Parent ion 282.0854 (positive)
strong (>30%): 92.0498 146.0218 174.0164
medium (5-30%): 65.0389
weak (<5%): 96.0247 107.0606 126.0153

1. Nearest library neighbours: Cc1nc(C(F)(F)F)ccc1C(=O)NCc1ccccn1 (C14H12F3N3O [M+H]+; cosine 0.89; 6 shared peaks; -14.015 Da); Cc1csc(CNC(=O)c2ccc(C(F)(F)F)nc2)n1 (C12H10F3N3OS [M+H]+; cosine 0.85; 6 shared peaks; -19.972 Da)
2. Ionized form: [M+H]+
3. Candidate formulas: C9H16ClN3O5 (+1.0 ppm), C13H10F3N3O (+1.9 ppm), C10H20ClN3S2 (-2.1 ppm), C7H13ClFN7O2 (-7.8 ppm), C8H17ClN5O2P (-9.7 ppm); 32 CHNOPSFCl formulas within 10 ppm
4. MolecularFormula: C13H10F3N3O
5. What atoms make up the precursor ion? C13H11F3N3O+
6. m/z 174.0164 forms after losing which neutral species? C6H8N2
7. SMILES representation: O=C(NCc1ccccn1)c1ccc(C(F)(F)F)nc1
8. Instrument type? Bruker timsTOF Pro 2
9. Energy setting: 40 eV
10. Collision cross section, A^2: 162.6
